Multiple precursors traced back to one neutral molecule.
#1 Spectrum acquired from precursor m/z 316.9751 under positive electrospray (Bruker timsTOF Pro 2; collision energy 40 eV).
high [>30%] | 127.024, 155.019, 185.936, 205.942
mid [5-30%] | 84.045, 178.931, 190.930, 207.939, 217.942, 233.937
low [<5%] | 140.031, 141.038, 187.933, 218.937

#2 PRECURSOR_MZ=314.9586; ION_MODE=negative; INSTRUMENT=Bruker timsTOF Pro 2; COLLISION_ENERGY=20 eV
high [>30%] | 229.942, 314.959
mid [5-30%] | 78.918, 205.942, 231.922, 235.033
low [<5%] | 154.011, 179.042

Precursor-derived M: 315.9678 from 316.9751 as [M+H]+, 315.9659 from 314.9586 as [M-H]-.
Formula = C11H7BrF2N2O2
Fragments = from the [M+H]+ precursor, 233.937 C7H3BrF2NO+; 217.942 C7H3BrF2N+; 205.942 C6H3BrF2N+; 155.019 C7H3F2NO+; 127.024 C6H3F2N+
Smiles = Cc1cc(C(=O)Nc2cc(F)cc(F)c2Br)on1
